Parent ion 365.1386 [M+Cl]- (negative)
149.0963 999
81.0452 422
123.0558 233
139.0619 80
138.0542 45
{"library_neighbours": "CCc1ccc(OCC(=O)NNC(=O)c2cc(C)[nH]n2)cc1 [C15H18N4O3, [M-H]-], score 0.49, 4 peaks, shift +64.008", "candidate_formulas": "C17H22N4O3 (0.0 ppm), C9H24ClFN8O2 (-0.8 ppm), C10H22N10OS (-2.1 ppm), C11H28Cl2N6O (-2.9 ppm); 22 CHNOPSFCl formulas within 5 ppm", "formula": "C17H22N4O3", "precursor_ion": "C17H22ClN4O3-", "fragments": "139.0619 C5H7N4O-; 138.0542 C5H6N4O-; 81.0452 C4H5N2-", "smiles": "Cc1ccc(C(C)C)c(OCC(=O)NNC(=O)c2cc(C)[nH]n2)c1", "name": "N'-[(2-isopropyl-5-methylphenoxy)acetyl]-3-methyl-1H-pyrazole-5-carbohydrazide", "instrument": "Orbitrap ID-X", "collision_energy": "60% (normalized)"}
